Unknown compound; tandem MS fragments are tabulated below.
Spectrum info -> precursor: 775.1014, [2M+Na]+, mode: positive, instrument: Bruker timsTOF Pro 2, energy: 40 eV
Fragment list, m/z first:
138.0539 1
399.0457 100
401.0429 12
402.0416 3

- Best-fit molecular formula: C17H16N2O4S2
- Assigned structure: O=C(COc1cc2sc(C)nc2c2sccc12)OCC(=O)NC1CC1
